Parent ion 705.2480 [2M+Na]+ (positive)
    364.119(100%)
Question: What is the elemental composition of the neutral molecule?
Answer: C16H23NO5S
Question: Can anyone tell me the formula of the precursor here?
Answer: C32H46N2NaO10S2+
Question: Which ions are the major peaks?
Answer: 364.119 C16H23NNaO5S+
Question: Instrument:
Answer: Bruker timsTOF Pro 2
Question: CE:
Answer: 40 eV
Question: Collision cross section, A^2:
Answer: 266.1
